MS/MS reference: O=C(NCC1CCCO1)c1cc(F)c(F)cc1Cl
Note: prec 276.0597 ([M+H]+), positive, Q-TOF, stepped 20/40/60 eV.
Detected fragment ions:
85.066 6
96.985 9
112.013 6
146.982 33
174.978 100
192.003 14
204.003 3
258.050 4
276.060 27
